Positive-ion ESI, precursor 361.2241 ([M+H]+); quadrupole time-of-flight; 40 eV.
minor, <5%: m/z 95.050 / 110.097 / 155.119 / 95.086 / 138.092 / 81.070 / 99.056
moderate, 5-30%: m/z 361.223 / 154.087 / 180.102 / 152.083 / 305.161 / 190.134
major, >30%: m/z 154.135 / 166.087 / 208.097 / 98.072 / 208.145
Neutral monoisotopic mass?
360.2161
Precursor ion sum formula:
C19H29N4O3+
Major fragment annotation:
208.097 C11H14NO3+; 166.087 C9H12NO2+; 154.135 C8H16N3+
Assignment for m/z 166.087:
C9H12NO2+
From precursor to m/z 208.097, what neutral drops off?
C8H15N3
Which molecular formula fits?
C19H28N4O3
Double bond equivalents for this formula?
8
Notes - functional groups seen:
amide; imide; pyrazole
Report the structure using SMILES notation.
Cn1nc(C(C)(C)C)cc1NC(=O)CCN1C(=O)C2CCCCC2C1=O
